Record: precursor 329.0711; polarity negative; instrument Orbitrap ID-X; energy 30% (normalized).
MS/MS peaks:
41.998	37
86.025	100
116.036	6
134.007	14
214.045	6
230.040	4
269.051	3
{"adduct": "[M-H]-", "candidate_formulas": "C15H14N4O3S (-0.9 ppm), C13H16FN2O5P (+0.9 ppm), C9H15N8O2PS (+2.3 ppm); 41 CHNOPSFCl formulas within 5 ppm", "formula": "C15H14N4O3S", "diagnostic_ions": "41.998 = cyanate", "smiles": "O=C(NC(CO)CO)c1nccnc1-c1nc2ccccc2s1"}
